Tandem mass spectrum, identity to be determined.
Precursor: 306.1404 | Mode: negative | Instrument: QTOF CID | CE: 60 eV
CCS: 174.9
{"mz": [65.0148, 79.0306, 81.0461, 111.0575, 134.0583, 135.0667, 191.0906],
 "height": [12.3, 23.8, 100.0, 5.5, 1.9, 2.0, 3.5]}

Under [M-H]-, neutral M equals 306.1404 + 1.0073 = 307.1477 Da.
Neutral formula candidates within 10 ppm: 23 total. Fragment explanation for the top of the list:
C14H21N5OS +3.2 ppm, 100%
C10H21N5O6 -4.9 ppm, 100%
C11H17N9O2 -9.3 ppm, 100%
Both C14H21N5OS and C10H21N5O6 annotate the same product ions, yet the formula is C14H21N5OS (+3.2 ppm, RDBE 7).
Consistent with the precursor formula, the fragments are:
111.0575 C5H7N2O-, loss of C9H13N3S
81.0461 C4H5N2-, loss of C10H15N3OS
79.0306 C4H3N2-, loss of C10H17N3OS
65.0148 C3HN2-, loss of C11H19N3OS
Interpreted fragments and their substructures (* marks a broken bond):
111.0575 *OC(*)c1nccn1C
81.0461 *c1nccn1C
79.0306 *c1nccn1C
65.0148 *c1nccn1*
Our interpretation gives 3-tert-butyl-N-[(2S,3S)-2-(1-methyl-1H-imidazol-2-yl)oxolan-3-yl]-1,2,4-thiadiazol-5-amine (C14H21N5OS): Cn1ccnc1C1OCCC1Nc1nc(C(C)(C)C)ns1
Alternative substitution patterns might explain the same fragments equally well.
